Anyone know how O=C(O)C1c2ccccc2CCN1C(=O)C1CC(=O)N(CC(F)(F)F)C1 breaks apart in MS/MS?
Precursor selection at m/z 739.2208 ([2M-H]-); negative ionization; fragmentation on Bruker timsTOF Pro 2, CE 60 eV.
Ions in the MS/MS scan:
above 30% of base peak: 325.117, 214.087
5-30%: 226.088, 172.022
below 5%: 237.103
CCS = 252.2
